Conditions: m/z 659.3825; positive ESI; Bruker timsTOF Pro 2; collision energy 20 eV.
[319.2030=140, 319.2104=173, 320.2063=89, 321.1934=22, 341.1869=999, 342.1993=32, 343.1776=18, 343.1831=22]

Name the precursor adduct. [2M+Na]+. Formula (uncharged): C15H30N2O3S. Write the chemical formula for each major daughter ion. 341.1869 C15H30N2NaO3S+.
